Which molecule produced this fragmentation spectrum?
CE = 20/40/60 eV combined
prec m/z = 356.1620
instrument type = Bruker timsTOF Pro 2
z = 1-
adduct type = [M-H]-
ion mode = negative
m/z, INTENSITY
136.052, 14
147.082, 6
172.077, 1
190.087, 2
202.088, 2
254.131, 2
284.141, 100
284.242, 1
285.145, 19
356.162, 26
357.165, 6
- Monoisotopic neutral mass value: 357.1689
- Assign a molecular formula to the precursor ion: C19H22N3O4-
- Major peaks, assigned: 284.141 C16H18N3O2-, 147.082 C10H11O-, 136.052 C6H6N3O-
- Suggest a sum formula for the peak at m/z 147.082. C10H11O-
- Assign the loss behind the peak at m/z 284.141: C3H4O2
- Empirical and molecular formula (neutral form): C19H23N3O4
- Ring/double-bond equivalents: 10
- Substructure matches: carboxylic acid, amide, benzene ring, pyrazole
- Structure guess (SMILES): Cc1nn(CCC(=O)O)c(C)c1NC(=O)c1cccc(C2CCOC2)c1
- Compound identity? 3-{3,5-dimethyl-4-[3-(oxolan-3-yl)benzamido]-1H-pyrazol-1-yl}propanoic acid
